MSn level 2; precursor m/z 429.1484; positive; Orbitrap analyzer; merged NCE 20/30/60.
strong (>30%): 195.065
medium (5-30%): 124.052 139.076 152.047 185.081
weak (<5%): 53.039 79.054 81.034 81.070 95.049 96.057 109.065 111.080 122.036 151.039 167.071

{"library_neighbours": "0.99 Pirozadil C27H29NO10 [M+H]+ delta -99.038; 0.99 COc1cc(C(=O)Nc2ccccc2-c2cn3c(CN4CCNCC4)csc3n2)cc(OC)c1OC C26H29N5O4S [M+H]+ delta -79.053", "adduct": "[M+H]+", "neutral_mass": "428.1406", "formula": "C22H24N2O5S", "fragments": "195.065 C10H11O4+, 167.071 C9H11O3+, 152.047 C8H8O3+, 139.076 C8H11O2+, 124.052 C7H8O2+, 109.065 C7H9O+, 79.054 C6H7+", "name": "Eact", "smiles": "O(C)c1c(OC)cc(C(=O)N(CCOC)c2nc(-c3ccccc3)cs2)cc1OC"}
